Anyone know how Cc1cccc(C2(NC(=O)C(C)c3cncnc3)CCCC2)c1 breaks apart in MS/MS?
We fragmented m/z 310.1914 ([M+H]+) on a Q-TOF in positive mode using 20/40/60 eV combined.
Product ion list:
# HIGH
105.070 [C8H9+]	107.061 [C6H7N2+]	152.082 [C7H10N3O+]	159.117 [C12H15+]
# MID
108.068 [C6H8N2+]	135.056 [C7H7N2O+]	310.192 [C19H24N3O+]
# LOW
77.039 [C6H5+]	79.055 [C6H7+]	80.037 [C4H4N2+]	80.050 [C5H6N+]	97.077	103.055 [C8H7+]	124.087 [C6H10N3+]
Ion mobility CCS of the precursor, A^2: 178.3
